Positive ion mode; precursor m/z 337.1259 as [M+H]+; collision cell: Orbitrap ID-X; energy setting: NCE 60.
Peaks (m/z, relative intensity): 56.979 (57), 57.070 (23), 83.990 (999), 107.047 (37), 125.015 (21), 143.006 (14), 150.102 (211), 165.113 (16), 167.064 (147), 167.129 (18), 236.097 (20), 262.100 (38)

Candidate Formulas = C19H14F2N4 (-0.1 ppm), C14H20N6S2 (-1.4 ppm), C11H24ClF2N2O3P (+1.5 ppm), C13H24N2O4S2 (+2.6 ppm), C15H23Cl2FN2O (+4.4 ppm); 35 CHNOPSFCl formulas within 5 ppm
Formula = C14H20N6S2
Fragments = 262.100 C11H14N6S+; 56.979 C2HS+
Diagnostic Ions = 57.070 = butyl cation
Groups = thioether, pyrazole
Smiles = CC(C)Cc1cc(-c2nn3c(CSC(C)C)nnc3s2)n[nH]1
